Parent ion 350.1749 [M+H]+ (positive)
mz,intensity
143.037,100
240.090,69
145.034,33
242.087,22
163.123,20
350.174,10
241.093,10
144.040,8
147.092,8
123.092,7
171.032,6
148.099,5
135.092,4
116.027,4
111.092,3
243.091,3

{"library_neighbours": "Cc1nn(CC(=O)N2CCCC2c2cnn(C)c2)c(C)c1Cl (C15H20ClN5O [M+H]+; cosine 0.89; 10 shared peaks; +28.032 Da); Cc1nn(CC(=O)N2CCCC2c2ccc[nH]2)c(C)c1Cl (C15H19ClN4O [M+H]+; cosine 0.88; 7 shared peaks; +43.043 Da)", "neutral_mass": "349.1669", "formula": "C17H24ClN5O", "smiles": "Cc1nn(CC(=O)N2CCCC2c2c(C)nn(C)c2C)c(C)c1Cl", "instrument": "Bruker timsTOF Pro 2", "collision_energy": "20/40/60 eV combined", "ccs": "179.6"}
